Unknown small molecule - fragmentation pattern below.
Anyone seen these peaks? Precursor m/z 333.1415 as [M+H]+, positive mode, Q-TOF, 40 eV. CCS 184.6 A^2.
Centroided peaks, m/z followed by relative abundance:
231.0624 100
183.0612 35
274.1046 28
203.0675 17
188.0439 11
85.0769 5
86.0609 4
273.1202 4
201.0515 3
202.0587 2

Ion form [M+H]+; neutral M computed as 333.1415 - 1.0073 = 332.1342.
62 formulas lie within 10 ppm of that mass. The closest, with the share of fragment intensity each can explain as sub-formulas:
C13H16N8O3 -0.9 ppm, 100%
C18H18F2N2O2 +1.8 ppm, 100%
C12H20N4O7 +3.1 ppm, 100%
Same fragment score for C18H18F2N2O2 and C13H16N8O3; reported formula C18H18F2N2O2 (error +1.8 ppm, RDBE 10).
Key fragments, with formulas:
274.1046 C16H14F2NO+, loss of C2H5NO
273.1202 C16H15F2N2+, loss of C2H4O2
231.0624 C14H9F2O+, loss of C4H10N2O
203.0675 C13H9F2+, loss of C5H10N2O2
201.0515 C13H7F2+, loss of C5H12N2O2
188.0439 C12H6F2+, loss of C6H13N2O2
86.0609 C4H8NO+, loss of C14H11F2NO
85.0769 C4H9N2+, loss of C14H10F2O2
Structural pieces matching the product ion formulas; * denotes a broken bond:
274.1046 *CCNC(=O)c1ccc(-c2ccc(F)cc2C)c(F)c1
231.0624 *C(=O)c1ccc(-c2ccc(F)cc2C)c(F)c1
203.0675 *c1ccc(-c2ccc(F)cc2C)c(F)c1
201.0515 *c1ccc(-c2ccc(F)cc2C)c(F)c1
The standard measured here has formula C18H18F2N2O2 and structure CC(=O)NCCNC(=O)c1ccc(-c2ccc(F)cc2C)c(F)c1.
